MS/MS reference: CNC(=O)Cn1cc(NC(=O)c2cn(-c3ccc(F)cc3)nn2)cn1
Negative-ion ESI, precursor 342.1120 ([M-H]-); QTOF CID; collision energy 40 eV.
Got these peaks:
high (>30%): [134.0413]
mid (5-30%): [159.0371 114.0345 105.0331 107.0119 213.0580 179.0559 [C7H7N4O2-] 122.0351 [C5H4N3O-]]
